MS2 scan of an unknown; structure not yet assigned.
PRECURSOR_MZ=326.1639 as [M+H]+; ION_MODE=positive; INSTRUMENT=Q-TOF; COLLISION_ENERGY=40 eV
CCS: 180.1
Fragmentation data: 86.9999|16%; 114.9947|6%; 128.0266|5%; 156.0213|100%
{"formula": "C16H24ClN3O2", "smiles": "COc1ncc(CN2CCCC(C(=O)NC(C)C)C2)cc1Cl"}
